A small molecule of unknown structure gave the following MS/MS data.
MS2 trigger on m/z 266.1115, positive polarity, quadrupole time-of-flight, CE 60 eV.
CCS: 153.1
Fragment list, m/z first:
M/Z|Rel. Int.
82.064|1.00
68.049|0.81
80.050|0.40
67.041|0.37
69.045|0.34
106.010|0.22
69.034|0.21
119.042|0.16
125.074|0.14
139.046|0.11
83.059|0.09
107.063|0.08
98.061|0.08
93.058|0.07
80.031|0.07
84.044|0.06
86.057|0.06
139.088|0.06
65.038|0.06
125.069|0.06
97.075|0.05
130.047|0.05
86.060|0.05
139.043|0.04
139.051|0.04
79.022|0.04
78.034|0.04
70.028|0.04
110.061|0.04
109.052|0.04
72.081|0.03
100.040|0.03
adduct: [M+H]+
neutral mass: 265.1038
precursor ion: C10H15F3N3O2+
fragments: 139.046 C4H6F3N2+, 119.042 C4H5F2N2+, 106.010 C3H2F2NO+, 83.059 C4H7N2+, 82.064 C5H8N+, 69.045 C3H5N2+, 68.049 C4H6N+, 67.041 C4H5N+
formula: C10H14F3N3O2
rdbe: 4
groups: urea; trifluoromethyl
smiles: Cc1noc(C)c1CN(C)C(=O)NCC(F)(F)F
